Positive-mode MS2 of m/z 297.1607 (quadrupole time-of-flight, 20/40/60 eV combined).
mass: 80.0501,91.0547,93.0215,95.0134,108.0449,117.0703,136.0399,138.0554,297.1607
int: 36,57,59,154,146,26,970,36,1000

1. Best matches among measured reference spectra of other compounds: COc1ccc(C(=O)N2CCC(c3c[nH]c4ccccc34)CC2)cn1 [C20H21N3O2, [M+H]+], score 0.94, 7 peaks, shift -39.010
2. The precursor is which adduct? [M+H]+
3. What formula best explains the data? C18H20N2O2
4. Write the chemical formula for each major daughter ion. 136.0399 C7H6NO2+; 108.0449 C6H6NO+; 93.0215 C5H3NO+; 91.0547 C7H7+; 80.0501 C5H6N+
5. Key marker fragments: 91.0547 = benzyl/tropylium
6. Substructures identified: amide, methoxy, benzene ring, pyridine, piperidine
7. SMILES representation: COc1ccc(C(=O)N2CCC(c3ccccc3)CC2)cn1
8. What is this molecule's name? 2-methoxy-5-(4-phenylpiperidine-1-carbonyl)pyridine
